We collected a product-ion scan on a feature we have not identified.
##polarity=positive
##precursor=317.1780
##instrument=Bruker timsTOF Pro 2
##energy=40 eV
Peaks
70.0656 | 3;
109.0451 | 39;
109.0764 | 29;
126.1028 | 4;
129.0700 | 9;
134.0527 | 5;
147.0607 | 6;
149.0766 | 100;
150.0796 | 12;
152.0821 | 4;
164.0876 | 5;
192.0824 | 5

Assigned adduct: [M+H]+. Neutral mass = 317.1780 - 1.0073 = 316.1707 Da.
Note: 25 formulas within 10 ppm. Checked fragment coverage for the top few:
C14H22F2N4O2 -1.1 ppm, 91%
C17H21FN4O +2.5 ppm, 100%
C15H26FN2O2P -2.7 ppm, 88%
C10H18F2N10 +7.4 ppm, 91%
C14H25FN4OS -8.2 ppm, 91%
Best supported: C17H21FN4O, mass error +2.5 ppm, RDBE 9.
Main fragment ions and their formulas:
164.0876 C10H11FN+, loss of C7H11N3O
149.0766 C10H10F+, loss of C7H12N4O
147.0607 C10H8F+, loss of C7H14N4O
134.0527 C9H7F+, loss of C8H15N4O
129.0700 C10H9+, loss of C7H13FN4O
109.0764 C6H9N2+, loss of C11H13FN2O
109.0451 C7H6F+, loss of C10H16N4O; fluorobenzyl
Fragment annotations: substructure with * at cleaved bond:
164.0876 *N1CCCC1c1ccc(F)cc1
149.0766 *CCCC(*)c1ccc(F)cc1
147.0607 *CCCC(*)c1ccc(F)cc1
134.0527 *CCC(*)c1ccc(F)cc1
Our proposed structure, Cn1cc(CCNC(=O)N2CCCC2c2ccc(F)cc2)cn1, matches the formula C17H21FN4O.
